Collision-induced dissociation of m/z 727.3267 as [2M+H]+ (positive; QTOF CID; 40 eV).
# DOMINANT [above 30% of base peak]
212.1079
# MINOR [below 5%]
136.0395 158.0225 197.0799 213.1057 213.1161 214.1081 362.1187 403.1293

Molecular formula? C21H21N3O3
Proposed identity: 3-[4-(5-methoxy-1H-indol-3-yl)-1,2,3,6-tetrahydropyridine-1-carbonyl]-6-methyl-1,2-dihydropyridin-2-one
Can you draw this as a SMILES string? c1cc(C(=O)N2CC=C(c3c[nH]c4ccc(OC)cc34)CC2)c(=O)[nH]c1C
